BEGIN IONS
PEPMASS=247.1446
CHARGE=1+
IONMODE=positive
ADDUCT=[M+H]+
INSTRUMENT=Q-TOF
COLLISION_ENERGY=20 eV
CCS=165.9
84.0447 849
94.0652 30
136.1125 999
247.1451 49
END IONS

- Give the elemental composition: C14H18N2O2
- Structure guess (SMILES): N(C(=O)C1CCC(=O)N1)c1cccc(C(C)C)c1
